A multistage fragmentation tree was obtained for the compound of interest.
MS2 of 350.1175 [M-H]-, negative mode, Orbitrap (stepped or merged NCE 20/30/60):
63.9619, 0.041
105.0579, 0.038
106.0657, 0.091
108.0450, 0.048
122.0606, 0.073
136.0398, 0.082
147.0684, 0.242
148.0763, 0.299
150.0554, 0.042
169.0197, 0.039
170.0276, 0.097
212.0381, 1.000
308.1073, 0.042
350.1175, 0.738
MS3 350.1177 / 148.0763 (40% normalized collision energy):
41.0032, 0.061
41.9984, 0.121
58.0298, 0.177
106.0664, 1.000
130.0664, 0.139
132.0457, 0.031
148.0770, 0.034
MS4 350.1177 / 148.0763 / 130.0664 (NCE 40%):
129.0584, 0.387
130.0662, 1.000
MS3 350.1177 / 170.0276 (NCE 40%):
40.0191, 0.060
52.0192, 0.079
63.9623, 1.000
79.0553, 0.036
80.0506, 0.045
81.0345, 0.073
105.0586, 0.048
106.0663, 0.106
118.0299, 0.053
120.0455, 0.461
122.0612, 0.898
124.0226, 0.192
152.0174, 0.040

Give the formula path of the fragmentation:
C16H20N3O4S-, minus C7H10N2O3S gives C9H10NO-, minus H2O gives C9H8N-
C16H20N3O4S-, minus C9H12N2O2 gives C7H8NO2S-
FORMULA: C16H21N3O4S
SMILES: C1CC1N1CCN(S(=O)(=O)c2ccc(C)c(NC(C)=O)c2)CC1=O
